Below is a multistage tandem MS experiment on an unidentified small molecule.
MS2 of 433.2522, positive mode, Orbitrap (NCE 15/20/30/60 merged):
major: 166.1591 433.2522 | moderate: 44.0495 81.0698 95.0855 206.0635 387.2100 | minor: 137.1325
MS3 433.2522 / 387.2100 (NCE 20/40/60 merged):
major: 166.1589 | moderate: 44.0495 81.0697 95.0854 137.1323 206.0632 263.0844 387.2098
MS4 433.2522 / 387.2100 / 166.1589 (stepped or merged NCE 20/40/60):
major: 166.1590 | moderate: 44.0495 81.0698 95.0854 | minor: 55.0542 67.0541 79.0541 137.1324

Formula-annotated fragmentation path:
C24H37N2O3S+, minus C2H6O gives C22H31N2O2S+, minus C11H11NO2S gives C11H20N+
Fragmented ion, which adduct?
[M+H]+
So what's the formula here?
C24H36N2O3S
Molecular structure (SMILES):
CCOC(=O)c1c(NC(=O)CN2CC3(C)CC2CC(C)(C)C3)sc2c1CCC(C)C2
